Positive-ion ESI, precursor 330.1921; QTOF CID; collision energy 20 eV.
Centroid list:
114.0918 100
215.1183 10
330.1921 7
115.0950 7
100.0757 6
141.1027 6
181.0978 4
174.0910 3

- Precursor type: [M+H]+
- Predicted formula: C17H23N5O2
- Deduced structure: Cc1cccc(C)c1NC(=O)c1cn(CCN2CCOCC2)nn1
